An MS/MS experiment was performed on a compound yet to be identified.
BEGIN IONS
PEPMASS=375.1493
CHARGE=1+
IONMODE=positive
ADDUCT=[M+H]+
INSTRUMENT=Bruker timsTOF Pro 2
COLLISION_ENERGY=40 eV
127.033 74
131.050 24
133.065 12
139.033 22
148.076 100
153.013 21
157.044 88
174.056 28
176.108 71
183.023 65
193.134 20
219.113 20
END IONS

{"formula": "C18H22N4O3S", "smiles": "CN(C)C(=O)c1cccc(CCNC(=O)Nc2nc3c(s2)COCC3)c1"}
